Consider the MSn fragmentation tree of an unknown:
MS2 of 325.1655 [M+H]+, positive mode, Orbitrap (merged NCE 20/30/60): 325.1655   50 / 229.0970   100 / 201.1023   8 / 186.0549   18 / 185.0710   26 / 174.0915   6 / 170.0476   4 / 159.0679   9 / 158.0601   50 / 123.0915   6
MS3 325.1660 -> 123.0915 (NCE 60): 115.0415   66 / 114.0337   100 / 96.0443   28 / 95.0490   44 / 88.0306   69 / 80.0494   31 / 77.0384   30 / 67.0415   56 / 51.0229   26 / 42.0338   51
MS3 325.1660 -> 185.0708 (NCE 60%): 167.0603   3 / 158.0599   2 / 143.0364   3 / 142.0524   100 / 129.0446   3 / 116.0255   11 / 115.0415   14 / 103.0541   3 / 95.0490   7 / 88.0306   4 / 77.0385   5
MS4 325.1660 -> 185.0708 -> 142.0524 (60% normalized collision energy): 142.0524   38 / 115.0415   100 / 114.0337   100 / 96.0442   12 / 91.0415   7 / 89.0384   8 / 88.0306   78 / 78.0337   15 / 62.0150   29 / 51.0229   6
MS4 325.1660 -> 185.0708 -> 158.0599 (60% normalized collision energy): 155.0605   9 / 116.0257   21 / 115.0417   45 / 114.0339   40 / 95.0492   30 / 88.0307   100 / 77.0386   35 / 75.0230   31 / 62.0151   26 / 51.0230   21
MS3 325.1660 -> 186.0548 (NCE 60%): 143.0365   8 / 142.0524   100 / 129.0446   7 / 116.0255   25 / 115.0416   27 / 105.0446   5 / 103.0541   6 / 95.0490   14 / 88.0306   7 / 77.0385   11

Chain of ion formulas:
C18H21N4O2+ -(C11H10N2O2)-> C7H11N2+
C18H21N4O2+ -(C7H12N2O)-> C11H9N2O+ -(C2H3O)-> C9H6N2+
C18H21N4O2+ -(C7H12N2O)-> C11H9N2O+ -(CHN)-> C10H8NO+
C18H21N4O2+ -(C7H13N3)-> C11H8NO2+
Formula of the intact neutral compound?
C18H20N4O2
Candidate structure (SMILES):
COc1ccc2nccc(C(=O)NCCn3nc(C)cc3C)c2c1
